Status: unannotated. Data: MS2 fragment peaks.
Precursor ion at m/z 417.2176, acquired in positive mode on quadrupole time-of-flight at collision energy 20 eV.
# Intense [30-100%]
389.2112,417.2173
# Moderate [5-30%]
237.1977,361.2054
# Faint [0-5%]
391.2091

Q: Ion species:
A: [M+H]+
Q: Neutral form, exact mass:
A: 416.2091
Q: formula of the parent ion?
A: C21H30ClN6O+
Q: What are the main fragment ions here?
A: 237.1977 C14H25N2O+
Q: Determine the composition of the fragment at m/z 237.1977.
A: C14H25N2O+
Q: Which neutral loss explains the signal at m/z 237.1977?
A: C7H5ClN4
Q: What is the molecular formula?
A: C21H29ClN6O
Q: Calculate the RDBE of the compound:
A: 10
Q: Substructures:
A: amide, tertiary amine, benzene ring, piperidine, aryl chloride
Q: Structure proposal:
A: CCC(C(=O)N1CCCC2(CCN(C)CC2)C1)n1nnc(-c2ccc(Cl)cc2)n1
